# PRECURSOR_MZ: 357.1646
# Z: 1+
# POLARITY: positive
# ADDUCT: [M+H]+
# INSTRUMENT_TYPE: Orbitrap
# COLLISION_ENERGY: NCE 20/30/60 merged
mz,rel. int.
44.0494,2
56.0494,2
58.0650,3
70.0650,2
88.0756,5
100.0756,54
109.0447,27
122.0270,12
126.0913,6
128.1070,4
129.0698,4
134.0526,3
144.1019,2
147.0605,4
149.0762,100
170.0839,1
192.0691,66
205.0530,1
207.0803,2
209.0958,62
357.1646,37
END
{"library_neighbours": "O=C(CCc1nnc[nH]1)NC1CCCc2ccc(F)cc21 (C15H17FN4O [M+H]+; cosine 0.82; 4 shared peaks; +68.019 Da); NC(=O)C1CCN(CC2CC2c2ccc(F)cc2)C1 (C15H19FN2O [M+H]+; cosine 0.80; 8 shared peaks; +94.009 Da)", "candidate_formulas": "C17H25FN2O3S (+0.9 ppm), C15H27F3N2S2 (+1.5 ppm), C15H27F2O5P (+2.5 ppm), C20H24N2O2S (+4.1 ppm); 35 CHNOPSFCl formulas within 5 ppm", "formula": "C17H25FN2O3S", "fragments": "192.0691 C7H14NO3S+; 149.0762 C10H10F+; 122.0270 C3H8NO2S+; 109.0447 C7H6F+; 100.0756 C5H10NO+", "diagnostic_ions": "109.0447 = fluorobenzyl, 100.0756 = methylene-morpholinium", "smiles": "O=S(=O)(CCCN1CCOCC1)NC1CCCc2ccc(F)cc21"}
